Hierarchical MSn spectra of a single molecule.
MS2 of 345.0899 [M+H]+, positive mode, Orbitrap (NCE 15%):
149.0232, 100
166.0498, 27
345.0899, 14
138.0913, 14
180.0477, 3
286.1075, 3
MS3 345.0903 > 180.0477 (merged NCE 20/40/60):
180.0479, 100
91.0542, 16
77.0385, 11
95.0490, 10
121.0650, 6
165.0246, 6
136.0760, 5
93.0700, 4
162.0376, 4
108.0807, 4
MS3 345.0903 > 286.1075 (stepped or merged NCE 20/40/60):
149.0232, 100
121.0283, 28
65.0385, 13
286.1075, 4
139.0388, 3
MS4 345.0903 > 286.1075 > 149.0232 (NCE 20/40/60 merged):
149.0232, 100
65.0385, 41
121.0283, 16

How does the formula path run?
C17H17N2O4S+ -(C8H7NO3)-> C9H10NOS+
C17H17N2O4S+ -(CHNS)-> C16H16NO4+ -(C8H11NO)-> C8H5O3+
FORMULA	C17H16N2O4S
SMILES	c1c(C(=O)NC(=S)Nc2cc(C)cc(C)c2O)ccc2c1OCO2
NAME	N-[(2-hydroxy-3,5-dimethylphenyl)carbamothioyl]-1,3-benzodioxole-5-carboxamide
